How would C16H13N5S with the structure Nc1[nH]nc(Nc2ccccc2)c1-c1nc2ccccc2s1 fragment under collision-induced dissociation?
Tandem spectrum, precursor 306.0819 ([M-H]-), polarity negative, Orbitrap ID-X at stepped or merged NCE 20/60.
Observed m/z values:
strong (>30%): 306.0818
medium (5-30%): 92.0502 117.0455 134.0066 158.0066
weak (<5%): 148.0223 173.0175 215.0394 251.0646
